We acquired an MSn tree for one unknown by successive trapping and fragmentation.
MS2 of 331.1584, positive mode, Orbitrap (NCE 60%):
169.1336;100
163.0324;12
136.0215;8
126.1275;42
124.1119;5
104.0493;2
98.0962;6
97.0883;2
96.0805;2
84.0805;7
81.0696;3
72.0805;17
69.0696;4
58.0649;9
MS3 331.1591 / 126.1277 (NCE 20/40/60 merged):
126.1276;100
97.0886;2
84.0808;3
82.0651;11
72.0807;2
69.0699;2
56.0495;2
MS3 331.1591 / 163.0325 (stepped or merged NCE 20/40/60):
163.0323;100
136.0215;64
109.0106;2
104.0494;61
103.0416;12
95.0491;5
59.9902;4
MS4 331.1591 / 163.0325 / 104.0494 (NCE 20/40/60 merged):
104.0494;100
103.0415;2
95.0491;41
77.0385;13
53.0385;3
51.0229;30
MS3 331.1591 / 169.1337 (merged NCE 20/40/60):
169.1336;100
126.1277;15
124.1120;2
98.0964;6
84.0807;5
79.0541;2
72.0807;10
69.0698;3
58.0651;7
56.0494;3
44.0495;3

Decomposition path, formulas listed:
C17H23N4OS+, minus C9H7N3OS gives C8H16N+
C17H23N4OS+, minus C9H16N2O gives C8H7N2S+, minus CHNS gives C7H6N+
C17H23N4OS+, minus C8H6N2S gives C9H17N2O+
Adduct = [M+H]+
Formula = C17H22N4OS
Smiles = CCN1CCC(CNC(=O)c2nc(-c3ccccc3)ns2)CC1
